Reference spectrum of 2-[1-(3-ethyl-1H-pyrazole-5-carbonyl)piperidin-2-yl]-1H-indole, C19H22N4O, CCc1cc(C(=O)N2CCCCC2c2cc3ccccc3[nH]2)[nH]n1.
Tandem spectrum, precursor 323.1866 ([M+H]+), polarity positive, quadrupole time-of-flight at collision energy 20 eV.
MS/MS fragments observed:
+++ (30-100%): 123.056 [C6H7N2O+],184.112 [C13H14N+],192.113 [C10H14N3O+],206.129 [C11H16N3O+]. ++ (5-30%): 84.081 [C5H10N+]. + (0-5%): 70.066 [C4H8N+],323.187 [C19H23N4O+].
